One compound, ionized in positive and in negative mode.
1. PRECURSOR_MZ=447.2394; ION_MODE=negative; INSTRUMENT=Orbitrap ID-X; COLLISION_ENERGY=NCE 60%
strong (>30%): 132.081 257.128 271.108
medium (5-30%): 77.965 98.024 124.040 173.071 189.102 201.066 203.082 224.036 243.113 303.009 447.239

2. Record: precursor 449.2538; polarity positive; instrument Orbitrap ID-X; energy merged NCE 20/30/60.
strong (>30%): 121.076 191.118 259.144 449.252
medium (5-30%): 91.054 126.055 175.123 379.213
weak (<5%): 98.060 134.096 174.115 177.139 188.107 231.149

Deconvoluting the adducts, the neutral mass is 448.2467 from 447.2394 as [M-H]-; 448.2465 from 449.2538 as [M+H]+.
{"formula": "C26H32N4O3", "fragments": "from the [M+H]+ precursor, 259.144 C15H19N2O2+; 191.118 C11H15N2O+; 126.055 C6H8NO2+; 121.076 C7H9N2+; 91.054 C7H7+", "name": "2-METHYL-N-(3-{4-[4-(3-METHYLPHENYL)PIPERAZINE-1-CARBONYL]-2-OXOPYRROLIDIN-1-YL}PHENYL)PROPANAMIDE", "smiles": "Cc1cccc(N2CCN(C(=O)C3CC(=O)N(c4cccc(NC(=O)C(C)C)c4)C3)CC2)c1"}
